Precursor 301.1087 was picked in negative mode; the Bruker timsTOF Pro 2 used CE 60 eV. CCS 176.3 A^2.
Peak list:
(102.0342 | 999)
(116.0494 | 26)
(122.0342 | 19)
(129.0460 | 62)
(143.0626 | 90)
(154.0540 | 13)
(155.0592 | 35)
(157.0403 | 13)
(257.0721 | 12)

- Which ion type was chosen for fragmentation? [M-H]-
- What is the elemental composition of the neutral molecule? C18H14N4O
- Inferred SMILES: Cc1c(NC(=O)c2ccc(C#N)cc2)cnn1-c1ccccc1
